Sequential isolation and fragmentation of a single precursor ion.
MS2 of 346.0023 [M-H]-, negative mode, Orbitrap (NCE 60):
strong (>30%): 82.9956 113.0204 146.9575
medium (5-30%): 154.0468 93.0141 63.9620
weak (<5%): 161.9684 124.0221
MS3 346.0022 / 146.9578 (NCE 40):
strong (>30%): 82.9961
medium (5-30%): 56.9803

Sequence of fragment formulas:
C13H10F2NO4S2-, minus C9H7F2NO2 gives C4H3O2S2-
Question: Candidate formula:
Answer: C13H11F2NO4S2
Question: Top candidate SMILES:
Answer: CC(NS(=O)(=O)c1ccsc1C(=O)O)c1ccc(F)c(F)c1
